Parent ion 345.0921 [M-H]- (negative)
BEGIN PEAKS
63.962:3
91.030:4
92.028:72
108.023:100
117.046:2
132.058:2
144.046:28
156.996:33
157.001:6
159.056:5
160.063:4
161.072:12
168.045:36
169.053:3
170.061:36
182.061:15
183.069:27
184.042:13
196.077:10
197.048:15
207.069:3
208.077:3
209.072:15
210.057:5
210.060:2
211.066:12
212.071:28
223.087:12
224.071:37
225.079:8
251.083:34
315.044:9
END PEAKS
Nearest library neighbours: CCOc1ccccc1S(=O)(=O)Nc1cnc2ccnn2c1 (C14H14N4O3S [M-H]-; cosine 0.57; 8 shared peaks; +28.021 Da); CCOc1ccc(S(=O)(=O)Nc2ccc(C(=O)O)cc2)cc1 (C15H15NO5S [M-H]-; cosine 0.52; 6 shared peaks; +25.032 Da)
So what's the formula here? C17H18N2O4S
Give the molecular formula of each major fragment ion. 315.044 C15H11N2O4S-, 161.072 C9H9N2O-, 156.996 C6H5O3S-, 144.046 C9H6NO-, 92.028 C6H4O-
Propose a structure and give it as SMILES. CCOc1ccc(S(=O)(=O)Nc2ccc3c(c2)CCC(=O)N3)cc1
MS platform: Bruker timsTOF Pro 2
CE: 60 eV
CCS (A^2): 187.1
